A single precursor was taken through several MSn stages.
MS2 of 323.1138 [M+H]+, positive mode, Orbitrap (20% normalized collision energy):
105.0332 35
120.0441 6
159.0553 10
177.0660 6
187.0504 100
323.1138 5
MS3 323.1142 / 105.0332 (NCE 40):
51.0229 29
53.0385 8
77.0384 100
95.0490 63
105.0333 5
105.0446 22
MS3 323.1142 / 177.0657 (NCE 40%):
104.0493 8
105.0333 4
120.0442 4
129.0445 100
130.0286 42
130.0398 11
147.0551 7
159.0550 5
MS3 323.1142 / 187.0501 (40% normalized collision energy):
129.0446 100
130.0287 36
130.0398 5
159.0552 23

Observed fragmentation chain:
C17H15N4O3+, minus C10H10N4O2 gives C7H5O+
C17H15N4O3+, minus C8H6N2O gives C9H9N2O2+
C17H15N4O3+, minus C7H8N2O gives C10H7N2O2+
1. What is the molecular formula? C17H14N4O3
2. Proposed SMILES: O=C(Cn1cnc2ccccc2c1=O)NNC(=O)c1ccccc1
